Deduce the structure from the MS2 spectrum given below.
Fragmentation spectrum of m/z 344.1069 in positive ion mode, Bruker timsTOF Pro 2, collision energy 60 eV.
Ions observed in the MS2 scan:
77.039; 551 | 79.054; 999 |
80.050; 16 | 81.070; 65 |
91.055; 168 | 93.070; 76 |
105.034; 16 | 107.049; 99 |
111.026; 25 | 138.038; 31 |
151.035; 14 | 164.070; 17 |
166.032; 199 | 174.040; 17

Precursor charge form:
[M+H]+
Which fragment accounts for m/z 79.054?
C6H7+
For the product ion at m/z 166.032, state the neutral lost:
C9H10N2O2
What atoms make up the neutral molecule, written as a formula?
C17H17N3O3S
What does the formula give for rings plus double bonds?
11
Anyone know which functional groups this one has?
amide, imide, nitrile, thiophene
Structure, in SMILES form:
s1c(C)c(C)c(C#N)c1NC(=O)CN1C(=O)C2CC=CCC2C1=O
